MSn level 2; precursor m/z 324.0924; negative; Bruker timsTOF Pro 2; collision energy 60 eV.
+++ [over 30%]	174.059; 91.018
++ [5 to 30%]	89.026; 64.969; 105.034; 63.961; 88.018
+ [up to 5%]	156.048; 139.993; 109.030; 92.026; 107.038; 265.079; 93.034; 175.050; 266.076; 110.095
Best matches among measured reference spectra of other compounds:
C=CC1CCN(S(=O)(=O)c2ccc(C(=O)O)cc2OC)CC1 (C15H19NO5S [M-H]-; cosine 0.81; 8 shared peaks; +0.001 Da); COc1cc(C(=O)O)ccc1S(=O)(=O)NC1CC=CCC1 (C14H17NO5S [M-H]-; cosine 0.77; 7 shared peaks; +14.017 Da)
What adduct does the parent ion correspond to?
[M-H]-
State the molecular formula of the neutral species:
C15H19NO5S
Fragment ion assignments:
174.059 C7H12NO2S-, 156.048 C7H10NOS-, 139.993 C6H4O2S-, 105.034 C7H5O-, 91.018 C6H3O-, 64.969 HO2S-, 63.961 O2S-
Identify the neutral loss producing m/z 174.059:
C8H6O3
Structure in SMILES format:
COc1cc(C(=O)O)ccc1S(=O)(=O)NC1CCCC2CC21
